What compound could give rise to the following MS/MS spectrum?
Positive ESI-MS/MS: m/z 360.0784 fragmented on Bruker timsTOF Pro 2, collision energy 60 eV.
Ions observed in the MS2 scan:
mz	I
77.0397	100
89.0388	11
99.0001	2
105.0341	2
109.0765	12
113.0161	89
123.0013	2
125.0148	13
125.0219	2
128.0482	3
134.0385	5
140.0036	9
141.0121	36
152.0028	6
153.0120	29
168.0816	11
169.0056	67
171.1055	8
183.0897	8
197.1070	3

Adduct [M+NH4]+ -> M = 360.0784 - 18.0338 = 342.0446 Da
My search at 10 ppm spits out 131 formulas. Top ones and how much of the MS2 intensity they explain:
C12H9ClF2N6O2 +0.6 ppm, 100%
C14H15ClN2O4S +1.4 ppm, 100%
C15H11ClN6S -2.5 ppm, 100%
Fragment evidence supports C14H15ClN2O4S and C15H11ClN6S equally; accepted formula C14H15ClN2O4S at +1.4 ppm with RDBE 8.
MS2 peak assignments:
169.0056 C8H6ClO2+, loss of C6H13N3O2S
153.0120 C6H5N2OS+, loss of C8H14ClNO3
141.0121 C5H5N2OS+, loss of C9H14ClNO3
125.0148 C7H6Cl+, loss of C7H13N3O4S; chlorobenzyl
113.0161 C4H5N2S+, loss of C10H14ClNO4
109.0765 C6H9N2+, loss of C8H10ClNO4S
77.0397 C6H5+, loss of C8H14ClN3O4S; phenyl
Assign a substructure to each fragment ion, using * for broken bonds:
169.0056 *c1cc(Cl)c(C)c(C(=O)O)c1
125.0148 *c1cc(*)c(C)c(Cl)c1
109.0765 *N1CCCC(C#N)C1
The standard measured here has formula C14H15ClN2O4S and structure Cc1c(Cl)cc(S(=O)(=O)N2CCCC(C#N)C2)cc1C(=O)O.
